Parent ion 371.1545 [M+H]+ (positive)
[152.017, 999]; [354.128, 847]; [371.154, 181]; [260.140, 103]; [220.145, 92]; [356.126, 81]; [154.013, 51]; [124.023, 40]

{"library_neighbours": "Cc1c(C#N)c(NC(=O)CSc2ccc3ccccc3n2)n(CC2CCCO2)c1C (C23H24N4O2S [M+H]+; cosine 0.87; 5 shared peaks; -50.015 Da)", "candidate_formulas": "C19H22N4O2S (+2.4 ppm), C18H27ClN2O2S (-2.6 ppm), C14H25F6O2P (-6.5 ppm); 90 CHNOPSFCl formulas within 10 ppm", "formula": "C19H22N4O2S", "fragments": "354.128 C19H20N3O2S+; 260.140 C14H18N3O2+; 220.145 C12H18N3O+; 152.017 C7H6NOS+; 124.023 C6H6NS+", "neutral_losses": "H3N (ammonia) to 354.128", "smiles": "N(C(=O)CSc1ccccn1)c1c(C#N)c(C)c(C)n1CC1CCCO1", "name": "N-{3-cyano-4,5-dimethyl-1-[(oxolan-2-yl)methyl]-1H-pyrrol-2-yl}-2-(pyridin-2-ylsulfanyl)acetamide", "instrument": "Bruker timsTOF Pro 2", "collision_energy": "20 eV", "ccs": "188.8"}
